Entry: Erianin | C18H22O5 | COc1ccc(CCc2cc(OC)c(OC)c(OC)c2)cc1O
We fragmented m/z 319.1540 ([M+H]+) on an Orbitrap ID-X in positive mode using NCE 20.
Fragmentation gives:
mass/charge: 151.0754 195.1018 137.0598 319.1544 181.0862 180.0784
abundance: 1.000 0.521 0.069 0.059 0.033 0.028
ion: [C9H11O2+] [C11H15O3+] [C8H9O2+] [C18H23O5+] [C10H13O3+] [C10H12O3+]
